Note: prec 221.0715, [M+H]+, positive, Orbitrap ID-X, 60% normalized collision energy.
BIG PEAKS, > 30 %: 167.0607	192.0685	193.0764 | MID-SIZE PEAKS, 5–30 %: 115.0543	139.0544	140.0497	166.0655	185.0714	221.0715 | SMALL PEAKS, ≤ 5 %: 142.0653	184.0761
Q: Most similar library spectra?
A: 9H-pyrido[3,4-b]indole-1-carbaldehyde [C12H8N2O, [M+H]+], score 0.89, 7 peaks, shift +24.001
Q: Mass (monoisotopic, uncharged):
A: 220.0637
Q: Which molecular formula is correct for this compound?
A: C14H8N2O
Q: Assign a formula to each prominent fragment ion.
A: 193.0764 C13H9N2+, 192.0685 C13H8N2+
Q: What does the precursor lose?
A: CO (carbon monoxide) to 193.0764
Q: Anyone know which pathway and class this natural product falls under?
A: Alkaloids; Tryptophan alkaloids
Q: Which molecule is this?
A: Canthin-6-one
Q: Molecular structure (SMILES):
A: c1cc(=O)n2c3ccccc3c3ccnc1c32
Q: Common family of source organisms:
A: Simaroubaceae
